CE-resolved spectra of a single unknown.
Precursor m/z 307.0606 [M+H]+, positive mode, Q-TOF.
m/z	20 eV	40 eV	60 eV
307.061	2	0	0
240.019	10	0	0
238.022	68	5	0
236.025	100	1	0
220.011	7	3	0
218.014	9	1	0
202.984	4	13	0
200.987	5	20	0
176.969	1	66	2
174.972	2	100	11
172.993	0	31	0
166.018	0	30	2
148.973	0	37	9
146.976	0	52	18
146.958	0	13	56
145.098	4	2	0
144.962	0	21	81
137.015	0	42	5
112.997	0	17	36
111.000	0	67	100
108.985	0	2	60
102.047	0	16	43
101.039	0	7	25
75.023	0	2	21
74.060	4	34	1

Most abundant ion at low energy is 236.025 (C9H12Cl2NO2+); at high energy it is 111.000 (C6H4Cl+).
1. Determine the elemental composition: C12H16Cl2N2O3
2. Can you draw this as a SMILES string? C(Oc1cccc(Cl)c1Cl)C(O)CNC(=O)NCC
